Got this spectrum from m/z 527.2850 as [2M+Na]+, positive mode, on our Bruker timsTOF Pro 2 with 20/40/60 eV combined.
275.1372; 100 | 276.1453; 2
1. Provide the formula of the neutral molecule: C13H20N2O3
